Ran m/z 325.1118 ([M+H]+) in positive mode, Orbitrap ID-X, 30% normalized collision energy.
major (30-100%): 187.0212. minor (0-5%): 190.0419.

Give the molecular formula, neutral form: C17H16N4OS. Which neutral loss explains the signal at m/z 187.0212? C6H10N4. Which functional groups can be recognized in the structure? amide; benzene ring; pyrrolidine; thiophene. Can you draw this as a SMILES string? O=C(c1ccc(-c2ccsc2)cc1)N1CCC(n2ccnn2)C1.
